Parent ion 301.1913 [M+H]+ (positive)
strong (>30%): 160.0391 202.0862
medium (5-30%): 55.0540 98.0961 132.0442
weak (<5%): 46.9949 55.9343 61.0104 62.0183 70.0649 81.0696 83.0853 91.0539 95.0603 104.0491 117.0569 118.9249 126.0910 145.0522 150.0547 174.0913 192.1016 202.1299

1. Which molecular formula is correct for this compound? C18H24N2O2
2. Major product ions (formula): 202.0862 C12H12NO2+, 174.0913 C11H12NO+, 160.0391 C9H6NO2+, 132.0442 C8H6NO+, 98.0961 C6H12N+, 91.0539 C7H7+, 83.0853 C6H11+, 55.0540 C4H7+
3. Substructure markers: 91.0539 = benzyl/tropylium
4. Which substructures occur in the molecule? amide, lactam, benzene ring
5. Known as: 5-(AZEPANE-1-CARBONYL)-1-PROPYL-2,3-DIHYDRO-1H-INDOL-2-ONE
6. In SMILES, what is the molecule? CCCN1C(=O)Cc2cc(C(=O)N3CCCCCC3)ccc21
7. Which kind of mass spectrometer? Orbitrap ID-X
8. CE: 60% (normalized)
